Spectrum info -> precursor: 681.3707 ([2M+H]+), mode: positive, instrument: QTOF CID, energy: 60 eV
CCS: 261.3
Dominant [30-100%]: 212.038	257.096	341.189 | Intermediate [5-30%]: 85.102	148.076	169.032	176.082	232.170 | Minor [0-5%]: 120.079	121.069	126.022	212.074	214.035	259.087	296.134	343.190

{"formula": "C17H28N2O3S", "precursor_ion": "C34H57N4O6S2+", "smiles": "O=S(=O)(c1ccc(C(C)C(=O)NC(C)C(C)(C)C)cc1)N(C)C"}
